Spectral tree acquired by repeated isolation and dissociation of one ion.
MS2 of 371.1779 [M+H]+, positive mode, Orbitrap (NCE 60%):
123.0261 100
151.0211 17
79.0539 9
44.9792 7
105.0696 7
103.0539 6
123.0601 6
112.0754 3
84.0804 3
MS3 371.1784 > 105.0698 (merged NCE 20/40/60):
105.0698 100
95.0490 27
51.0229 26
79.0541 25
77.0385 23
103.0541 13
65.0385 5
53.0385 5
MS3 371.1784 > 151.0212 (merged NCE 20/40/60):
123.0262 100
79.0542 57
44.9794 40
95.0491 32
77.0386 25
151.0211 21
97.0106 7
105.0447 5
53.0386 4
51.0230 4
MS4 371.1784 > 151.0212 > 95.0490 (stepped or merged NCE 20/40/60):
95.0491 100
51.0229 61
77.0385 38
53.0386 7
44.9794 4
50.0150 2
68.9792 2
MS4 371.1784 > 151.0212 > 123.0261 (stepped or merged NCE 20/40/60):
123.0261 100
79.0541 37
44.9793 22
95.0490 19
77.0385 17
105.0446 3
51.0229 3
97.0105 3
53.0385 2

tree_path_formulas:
C21H27N2O2S+ -(C13H18N2O2S)-> C8H9+
C21H27N2O2S+ -(C13H20N2O)-> C8H7OS+ -(C2S)-> C6H7O+
C21H27N2O2S+ -(C13H20N2O)-> C8H7OS+ -(CO)-> C7H7S+
FORMULA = C21H26N2O2S
SMILES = Cc1cccc(C(CNC(=O)c2sccc2C2CC2)N2CCOCC2)c1
